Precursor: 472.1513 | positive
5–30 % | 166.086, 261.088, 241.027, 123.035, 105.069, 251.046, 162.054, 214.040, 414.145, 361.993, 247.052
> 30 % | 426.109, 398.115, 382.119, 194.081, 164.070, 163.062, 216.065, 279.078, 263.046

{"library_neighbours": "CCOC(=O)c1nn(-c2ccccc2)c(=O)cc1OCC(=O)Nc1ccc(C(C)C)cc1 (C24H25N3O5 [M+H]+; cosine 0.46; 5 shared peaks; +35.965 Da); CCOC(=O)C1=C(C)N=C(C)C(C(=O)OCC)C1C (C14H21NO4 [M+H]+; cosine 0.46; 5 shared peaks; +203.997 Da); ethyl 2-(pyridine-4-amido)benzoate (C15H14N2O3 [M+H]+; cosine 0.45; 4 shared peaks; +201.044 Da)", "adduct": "[M+H]+", "neutral_mass": "471.1442", "candidate_formulas": "C23H22FN3O7 (-0.3 ppm), C27H17N7O2 (-0.7 ppm), C26H22ClN5O2 (-4.6 ppm), C21H30ClN3O3S2 (+4.9 ppm); 158 CHNOPSFCl formulas within 5 ppm", "formula": "C23H22FN3O7", "precursor_ion": "C23H23FN3O7+", "fragments": "426.109 C21H17FN3O6+; 398.115 C20H17FN3O5+; 382.119 C20H17FN3O4+; 279.078 C13H12FN2O4+; 194.081 C10H12NO3+; 166.086 C9H12NO2+; 164.070 C9H10NO2+; 163.062 C9H9NO2+", "rdbe": "14", "smiles": "CCOC(=O)c1nn(-c2ccc(F)cc2)c(=O)cc1OCC(=O)Nc1ccc(OC)cc1OC", "instrument": "Orbitrap ID-X", "collision_energy": "30% (normalized)"}
